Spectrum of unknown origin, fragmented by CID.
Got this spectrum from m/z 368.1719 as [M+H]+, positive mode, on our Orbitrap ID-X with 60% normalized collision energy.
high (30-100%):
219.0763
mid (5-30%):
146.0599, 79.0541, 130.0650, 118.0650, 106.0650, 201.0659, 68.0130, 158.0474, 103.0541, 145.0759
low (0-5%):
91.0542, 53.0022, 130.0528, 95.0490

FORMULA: C19H21N5O3
SMILES: Cc1ccc(-n2[nH]c(C(=O)N3CCC(c4nc(C)no4)CC3)cc2=O)cc1
